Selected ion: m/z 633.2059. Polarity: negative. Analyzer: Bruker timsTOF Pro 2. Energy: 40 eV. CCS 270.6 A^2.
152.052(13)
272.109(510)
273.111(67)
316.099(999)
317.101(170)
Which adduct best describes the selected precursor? [2M-H]-. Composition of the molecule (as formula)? C17H16FNO4. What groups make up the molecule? carboxylic acid; amide; methoxy; benzene ring; aryl fluoride. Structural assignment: COCc1cc(NC(=O)c2cc(F)ccc2C)cc(C(=O)O)c1.
